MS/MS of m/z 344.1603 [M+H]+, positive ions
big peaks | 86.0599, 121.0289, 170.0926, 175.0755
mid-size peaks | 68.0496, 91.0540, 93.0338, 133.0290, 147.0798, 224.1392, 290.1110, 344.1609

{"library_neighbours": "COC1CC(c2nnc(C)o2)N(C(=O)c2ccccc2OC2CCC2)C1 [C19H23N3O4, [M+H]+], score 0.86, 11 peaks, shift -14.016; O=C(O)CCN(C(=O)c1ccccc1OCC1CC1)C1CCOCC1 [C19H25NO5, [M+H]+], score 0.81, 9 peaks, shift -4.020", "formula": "C18H21N3O4", "precursor_ion": "C18H22N3O4+", "name": "(3R,5R)-1-(2-cyclobutoxybenzoyl)-5-(3-methyl-1,2,4-oxadiazol-5-yl)pyrrolidin-3-ol", "smiles": "Cc1noc(C2CC(O)CN2C(=O)c2ccccc2OC2CCC2)n1", "instrument": "Bruker timsTOF Pro 2", "collision_energy": "stepped 20/40/60 eV", "ccs": "175.7"}
